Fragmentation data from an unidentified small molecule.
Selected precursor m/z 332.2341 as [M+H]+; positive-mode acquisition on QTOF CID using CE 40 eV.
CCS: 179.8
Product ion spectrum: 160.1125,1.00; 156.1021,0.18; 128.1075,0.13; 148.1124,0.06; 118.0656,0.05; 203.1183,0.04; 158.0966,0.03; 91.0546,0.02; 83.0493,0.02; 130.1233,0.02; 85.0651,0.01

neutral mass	331.2260
formula	C19H29N3O2
groups	aniline nitrogen, urea, benzene ring, pyrrolidine
smiles	CCN(CC1CCCO1)C(=O)NCc1ccccc1N1CCCC1
name	3-ethyl-3-[(oxolan-2-yl)methyl]-1-{[2-(pyrrolidin-1-yl)phenyl]methyl}urea
